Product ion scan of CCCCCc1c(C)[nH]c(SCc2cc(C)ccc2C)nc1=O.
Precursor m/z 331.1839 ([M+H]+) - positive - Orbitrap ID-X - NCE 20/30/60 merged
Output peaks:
S (above 30% of base peak): 119.085 [C9H11+]. M (5-30%): 91.054 [C7H7+], 213.106 [C10H17N2OS+], 331.183 [C19H27N2OS+]. W (below 5%): 117.070 [C9H9+].
